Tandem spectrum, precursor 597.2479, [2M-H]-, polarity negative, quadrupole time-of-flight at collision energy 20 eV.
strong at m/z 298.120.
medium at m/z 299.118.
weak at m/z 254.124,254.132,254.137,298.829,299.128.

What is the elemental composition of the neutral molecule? C16H17N3O3
Report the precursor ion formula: C32H33N6O6-
Which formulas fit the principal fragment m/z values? 298.120 C16H16N3O3-
Annotation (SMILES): O=C(O)Cn1cc(NC(=O)CC2CCc3ccccc32)cn1
